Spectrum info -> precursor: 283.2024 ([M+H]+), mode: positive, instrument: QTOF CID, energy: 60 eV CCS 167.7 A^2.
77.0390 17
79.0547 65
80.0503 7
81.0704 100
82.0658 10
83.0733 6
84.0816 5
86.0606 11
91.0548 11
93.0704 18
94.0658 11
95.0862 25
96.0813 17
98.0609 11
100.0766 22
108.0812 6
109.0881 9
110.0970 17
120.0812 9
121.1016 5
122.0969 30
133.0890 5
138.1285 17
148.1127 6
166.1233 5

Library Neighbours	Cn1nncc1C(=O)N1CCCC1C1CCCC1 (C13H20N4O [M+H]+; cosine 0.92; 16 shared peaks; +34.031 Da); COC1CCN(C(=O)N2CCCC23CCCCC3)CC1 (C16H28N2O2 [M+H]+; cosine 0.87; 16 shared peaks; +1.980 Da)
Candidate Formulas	C8H26N8OS (+0.3 ppm), C15H26N2O3 (+2.8 ppm), C13H28F2N2S (+3.5 ppm), C13H23FN6 (-6.0 ppm), C15H26F4 (-6.9 ppm); 10 CHNOPSFCl formulas within 10 ppm
Formula	C15H26N2O3
Name	2-cyclopentyl-N-[(1,4-dioxan-2-yl)methyl]pyrrolidine-1-carboxamide
Smiles	O=C(NCC1COCCO1)N1CCCC1C1CCCC1
